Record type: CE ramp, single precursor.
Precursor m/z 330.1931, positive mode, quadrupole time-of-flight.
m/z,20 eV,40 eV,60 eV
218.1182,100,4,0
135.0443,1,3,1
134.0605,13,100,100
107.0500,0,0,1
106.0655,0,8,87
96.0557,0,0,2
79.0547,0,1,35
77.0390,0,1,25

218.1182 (C13H16NO2+) rules the low-energy spectrum, and 134.0605 (C8H8NO+) rules the high-energy one.
- Which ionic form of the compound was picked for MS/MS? [M+H]+
- Formula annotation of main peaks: 218.1182 C13H16NO2+; 134.0605 C8H8NO+; 106.0655 C7H8N+; 77.0390 C6H5+
- Formula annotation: C17H23N5O2
- Which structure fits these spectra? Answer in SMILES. Cc1cc(C(=O)NCc2cnn(C)n2)ccc1NC(=O)CC(C)C
